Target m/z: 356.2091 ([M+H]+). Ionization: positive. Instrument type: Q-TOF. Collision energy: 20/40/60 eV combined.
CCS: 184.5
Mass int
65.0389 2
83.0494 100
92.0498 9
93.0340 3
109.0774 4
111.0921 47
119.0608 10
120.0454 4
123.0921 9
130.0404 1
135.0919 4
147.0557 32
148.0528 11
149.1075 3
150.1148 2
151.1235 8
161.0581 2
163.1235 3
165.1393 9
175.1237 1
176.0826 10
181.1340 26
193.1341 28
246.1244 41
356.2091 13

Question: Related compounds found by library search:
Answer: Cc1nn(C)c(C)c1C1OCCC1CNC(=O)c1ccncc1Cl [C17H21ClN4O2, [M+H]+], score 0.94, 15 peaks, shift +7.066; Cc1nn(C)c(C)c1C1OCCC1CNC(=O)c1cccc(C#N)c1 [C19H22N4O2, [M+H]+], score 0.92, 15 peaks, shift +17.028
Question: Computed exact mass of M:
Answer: 355.2008
Question: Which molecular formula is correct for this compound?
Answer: C19H25N5O2
Question: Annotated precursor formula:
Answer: C19H26N5O2+
Question: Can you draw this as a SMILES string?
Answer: C1CC1c1ncncc1C(=O)NCC1CCOC1c1c(C)nn(C)c1C
